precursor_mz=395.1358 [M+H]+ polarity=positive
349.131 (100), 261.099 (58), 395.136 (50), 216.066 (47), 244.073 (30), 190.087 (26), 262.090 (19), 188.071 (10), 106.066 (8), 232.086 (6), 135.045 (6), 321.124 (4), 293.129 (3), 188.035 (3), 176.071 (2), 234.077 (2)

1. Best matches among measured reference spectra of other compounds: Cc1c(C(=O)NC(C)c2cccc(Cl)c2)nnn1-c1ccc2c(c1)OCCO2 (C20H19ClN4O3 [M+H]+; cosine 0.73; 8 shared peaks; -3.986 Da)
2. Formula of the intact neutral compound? C20H18N4O5
3. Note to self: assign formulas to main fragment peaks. 349.131 C19H17N4O3+, 261.099 C12H13N4O3+, 244.073 C12H10N3O3+
4. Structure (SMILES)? Cc1c(C(=O)NC(C(=O)O)c2ccccc2)nnn1-c1ccc2c(c1)OCCO2
5. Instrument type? Bruker timsTOF Pro 2
6. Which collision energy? 20 eV
7. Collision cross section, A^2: 199.5
